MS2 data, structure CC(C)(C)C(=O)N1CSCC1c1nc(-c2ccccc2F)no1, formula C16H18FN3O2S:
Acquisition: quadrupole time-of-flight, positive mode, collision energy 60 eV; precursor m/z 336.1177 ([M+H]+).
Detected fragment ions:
    (75.0237,0.025)
    (83.0300,0.027)
    (88.0221,1.000)
    (89.0392,0.030)
    (90.0344,0.256)
    (95.0301,0.123)
    (102.0347,0.087)
    (102.0430,0.032)
    (110.0407,0.125)
    (117.0453,0.174)
    (122.0405,0.164)
    (137.0514,0.287)
    (149.0517,0.091)
    (165.0461,0.091)
    (191.0603,0.023)
